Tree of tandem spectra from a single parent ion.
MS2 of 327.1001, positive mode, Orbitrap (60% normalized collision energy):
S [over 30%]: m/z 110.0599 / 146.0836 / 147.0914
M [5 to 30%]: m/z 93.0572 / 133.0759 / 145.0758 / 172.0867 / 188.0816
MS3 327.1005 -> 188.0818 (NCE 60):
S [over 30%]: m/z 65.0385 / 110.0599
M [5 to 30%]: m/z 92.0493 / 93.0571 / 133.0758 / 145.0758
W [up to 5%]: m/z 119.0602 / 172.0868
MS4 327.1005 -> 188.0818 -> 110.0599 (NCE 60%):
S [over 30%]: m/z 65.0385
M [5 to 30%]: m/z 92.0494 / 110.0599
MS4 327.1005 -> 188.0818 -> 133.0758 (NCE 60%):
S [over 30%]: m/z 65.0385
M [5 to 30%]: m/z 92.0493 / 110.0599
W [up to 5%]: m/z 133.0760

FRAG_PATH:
C17H16ClN4O+ -(C7H6ClN)-> C10H10N3O+ -(C2HNO)-> C8H9N2+
Q: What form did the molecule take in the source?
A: [M+H]+
Q: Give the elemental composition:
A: C17H15ClN4O
Q: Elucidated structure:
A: c1(C=NNC(=O)c2c(C)nc3ccc(C)cn23)cccc(Cl)c1
